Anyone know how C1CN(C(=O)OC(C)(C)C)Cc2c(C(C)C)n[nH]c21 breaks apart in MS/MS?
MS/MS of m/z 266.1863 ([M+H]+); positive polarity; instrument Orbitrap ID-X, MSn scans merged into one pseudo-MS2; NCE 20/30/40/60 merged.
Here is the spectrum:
210.1238 = 100 <C10H16N3O2+>
137.1071 = 51 <C8H13N2+>
166.1338 = 34 <C9H16N3+>
95.0602 = 17 <C5H7N2+>
266.1867 = 10 <C14H24N3O2+>
124.0867 = 6 <C6H10N3+>
68.0493 = 3 <C4H6N+>
110.0837 = 3 <C6H10N2+>
